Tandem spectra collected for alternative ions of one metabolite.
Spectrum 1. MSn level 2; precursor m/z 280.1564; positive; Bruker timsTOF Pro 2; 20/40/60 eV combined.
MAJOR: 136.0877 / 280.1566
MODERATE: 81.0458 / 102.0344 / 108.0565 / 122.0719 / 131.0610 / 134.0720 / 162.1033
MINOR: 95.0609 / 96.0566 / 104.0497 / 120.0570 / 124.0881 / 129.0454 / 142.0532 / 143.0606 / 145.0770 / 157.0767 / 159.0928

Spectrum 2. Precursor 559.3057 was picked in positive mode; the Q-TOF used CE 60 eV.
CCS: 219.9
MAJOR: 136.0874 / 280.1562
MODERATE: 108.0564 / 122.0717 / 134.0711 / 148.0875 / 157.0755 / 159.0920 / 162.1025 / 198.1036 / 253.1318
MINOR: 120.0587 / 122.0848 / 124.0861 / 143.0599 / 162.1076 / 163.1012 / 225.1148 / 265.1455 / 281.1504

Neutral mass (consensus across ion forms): 279.1491 from 280.1564 as [M+H]+, 279.1492 from 559.3057 as [2M+H]+
1. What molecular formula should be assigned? C16H17N5
2. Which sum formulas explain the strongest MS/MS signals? from the [2M+H]+ precursor, 280.1562 C16H18N5+; 162.1025 C9H12N3+; 157.0755 C10H9N2+; 136.0874 C7H10N3+; 108.0564 C5H6N3+
3. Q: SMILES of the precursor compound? c1cc(N2CCCN(c3cccnn3)CC2)ccc1C#N
